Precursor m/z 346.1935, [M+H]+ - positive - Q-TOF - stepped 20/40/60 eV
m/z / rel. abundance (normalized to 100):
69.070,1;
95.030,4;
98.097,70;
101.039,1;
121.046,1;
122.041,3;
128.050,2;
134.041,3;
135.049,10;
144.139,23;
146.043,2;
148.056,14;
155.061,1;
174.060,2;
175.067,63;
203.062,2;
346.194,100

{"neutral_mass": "345.1853", "precursor_ion": "C19H25FN3O2+", "formula": "C19H24FN3O2", "smiles": "CCOCC1CCN(C(=O)Cc2ccn(-c3ccc(F)cc3)n2)CC1"}
